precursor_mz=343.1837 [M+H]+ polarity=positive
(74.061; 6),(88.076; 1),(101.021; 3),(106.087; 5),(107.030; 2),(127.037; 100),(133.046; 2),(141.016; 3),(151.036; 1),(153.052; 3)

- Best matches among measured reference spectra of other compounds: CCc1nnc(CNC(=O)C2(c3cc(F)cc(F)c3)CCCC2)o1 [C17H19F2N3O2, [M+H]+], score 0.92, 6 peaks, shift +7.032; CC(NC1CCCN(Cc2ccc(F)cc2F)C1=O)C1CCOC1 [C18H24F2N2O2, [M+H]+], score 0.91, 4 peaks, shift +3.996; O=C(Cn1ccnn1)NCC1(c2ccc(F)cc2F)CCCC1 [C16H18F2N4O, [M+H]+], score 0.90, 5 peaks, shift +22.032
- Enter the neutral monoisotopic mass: 342.1755
- What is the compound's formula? C17H24F2N2O3
- Unsaturation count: 6
- Annotation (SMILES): COCC(O)CNC(=O)NCC1(c2ccc(F)cc2F)CCCC1
- Record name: 1-{[1-(2,4-difluorophenyl)cyclopentyl]methyl}-3-[(2R)-2-hydroxy-3-methoxypropyl]urea
- Instrument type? Bruker timsTOF Pro 2
- Collision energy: 60 eV
- Collision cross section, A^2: 176.1
